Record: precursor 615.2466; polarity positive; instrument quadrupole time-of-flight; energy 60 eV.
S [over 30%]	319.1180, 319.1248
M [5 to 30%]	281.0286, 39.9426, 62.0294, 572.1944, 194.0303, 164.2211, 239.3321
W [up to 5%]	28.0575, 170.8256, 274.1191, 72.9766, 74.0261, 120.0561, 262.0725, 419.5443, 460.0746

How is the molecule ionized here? [2M+Na]+
Chemical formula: C15H21ClN2O2
Any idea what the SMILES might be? COC(C)C(=O)NC1CCCN(c2ccccc2Cl)C1
